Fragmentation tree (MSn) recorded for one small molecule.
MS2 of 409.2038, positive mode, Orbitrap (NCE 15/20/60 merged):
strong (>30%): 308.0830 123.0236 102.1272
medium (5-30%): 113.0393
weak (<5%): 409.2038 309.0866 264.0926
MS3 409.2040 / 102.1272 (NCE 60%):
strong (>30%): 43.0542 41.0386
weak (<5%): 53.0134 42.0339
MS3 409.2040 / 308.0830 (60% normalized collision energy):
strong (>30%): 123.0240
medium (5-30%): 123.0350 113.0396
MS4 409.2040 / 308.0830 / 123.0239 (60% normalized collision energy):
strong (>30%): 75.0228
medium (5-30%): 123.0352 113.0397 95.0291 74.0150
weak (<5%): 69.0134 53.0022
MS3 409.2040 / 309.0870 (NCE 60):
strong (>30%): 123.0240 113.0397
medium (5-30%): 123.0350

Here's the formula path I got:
C23H26FN4O2+, minus C17H10FN3O2 gives C6H16N+
C23H26FN4O2+, minus C6H15N gives C17H11FN3O2+, minus C10H7N3O gives C7H4FO+
1. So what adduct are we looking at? [M+H]+
2. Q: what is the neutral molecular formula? C23H25FN4O2
3. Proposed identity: 5-{[(3-fluorophenyl)carbonyl]amino}-1-phenyl-N,N-dipropyl-1H-pyrazole-4-carboxamide
4. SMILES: CCCN(CCC)C(=O)c1cnn(-c2ccccc2)c1NC(=O)c1cccc(F)c1
